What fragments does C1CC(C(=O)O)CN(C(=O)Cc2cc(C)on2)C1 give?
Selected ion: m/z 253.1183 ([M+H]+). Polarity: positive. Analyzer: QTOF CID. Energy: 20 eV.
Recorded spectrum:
m/z (Th) = 84.081; 96.045; 112.076; 124.040; 130.087; 207.113; 235.108; 253.119
INTENSITY = 5; 7; 100; 19; 20; 3; 22; 46
Collision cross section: 151.2
